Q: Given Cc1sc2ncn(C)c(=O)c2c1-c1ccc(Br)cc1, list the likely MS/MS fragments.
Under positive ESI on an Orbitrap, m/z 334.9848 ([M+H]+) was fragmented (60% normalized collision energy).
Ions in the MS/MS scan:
81.0330 (106), 154.0646 (36), 171.0260 (41), 179.0273 (93, C8H7N2OS+), 186.0369 (119), 187.0446 (52), 198.0370 (185), 214.0320 (109), 215.0400 (210), 239.0637 (58, C14H11N2S+), 241.0429 (78, C13H9N2OS+), 255.0585 (999, C14H11N2OS+), 256.0665 (236, C14H12N2OS+), 277.9642 (39)
